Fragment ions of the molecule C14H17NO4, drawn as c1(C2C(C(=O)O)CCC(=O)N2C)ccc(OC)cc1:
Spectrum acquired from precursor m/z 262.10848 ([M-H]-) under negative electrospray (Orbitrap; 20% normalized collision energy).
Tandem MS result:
145.06540 39 C10H9O-
146.07311 147 C10H10O-
161.09649 255 C11H13O-
203.09422 62 C12H13NO2-
218.11788 514 C13H16NO2-
262.10757 999 C14H16NO4-
